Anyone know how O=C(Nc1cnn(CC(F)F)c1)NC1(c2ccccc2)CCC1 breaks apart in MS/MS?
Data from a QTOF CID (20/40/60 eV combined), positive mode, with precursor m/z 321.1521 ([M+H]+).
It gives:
77.039 5
91.055 53
92.031 4
103.055 48
111.036 3
115.055 5
116.062 9
121.058 2
129.070 8
131.086 89
146.053 5
148.068 6
154.042 4
174.048 39
191.075 100
321.152 3
Ion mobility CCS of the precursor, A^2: 171.8
